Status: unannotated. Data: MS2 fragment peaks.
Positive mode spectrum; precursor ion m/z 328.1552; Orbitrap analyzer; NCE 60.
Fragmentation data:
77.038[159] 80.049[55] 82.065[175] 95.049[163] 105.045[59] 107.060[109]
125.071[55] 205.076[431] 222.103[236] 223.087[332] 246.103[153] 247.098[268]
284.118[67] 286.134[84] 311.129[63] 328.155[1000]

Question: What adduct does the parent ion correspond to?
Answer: [M+H]+
Question: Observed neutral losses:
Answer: H3N (ammonia) to 311.129
Question: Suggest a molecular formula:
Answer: C20H17N5
Question: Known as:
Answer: N-(4,6-dimethylpyrimidin-2-yl)-4-phenylquinazolin-2-amine
Question: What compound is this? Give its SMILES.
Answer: Cc1cc(C)nc(Nc2nc(-c3ccccc3)c3ccccc3n2)n1
